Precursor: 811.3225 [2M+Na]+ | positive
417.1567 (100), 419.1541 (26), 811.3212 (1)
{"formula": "C20H27ClN2O4", "rdbe": "8", "instrument": "Bruker timsTOF Pro 2", "collision_energy": "stepped 20/40/60 eV", "ccs": "277.9"}
